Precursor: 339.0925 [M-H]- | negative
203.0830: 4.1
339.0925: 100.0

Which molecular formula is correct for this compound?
C17H16N4O2S
What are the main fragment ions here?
203.0830 C11H11N2O2-
Lost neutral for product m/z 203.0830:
C6H4N2S
Proposed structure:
CCCC(=O)Nc1ccc(NC(=O)c2ccc3nsnc3c2)cc1
MS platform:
Orbitrap ID-X
Collision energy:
20% (normalized)
